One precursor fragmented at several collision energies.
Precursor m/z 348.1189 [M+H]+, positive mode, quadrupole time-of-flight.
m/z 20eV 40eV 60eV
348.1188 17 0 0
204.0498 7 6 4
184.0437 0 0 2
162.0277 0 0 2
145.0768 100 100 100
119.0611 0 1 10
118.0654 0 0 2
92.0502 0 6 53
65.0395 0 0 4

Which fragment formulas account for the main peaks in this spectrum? 145.0768 C9H9N2+. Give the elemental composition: C15H12F3N7. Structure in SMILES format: CC(Nc1cc(C(F)(F)F)nc2ncnn12)c1nc2ccccc2[nH]1.
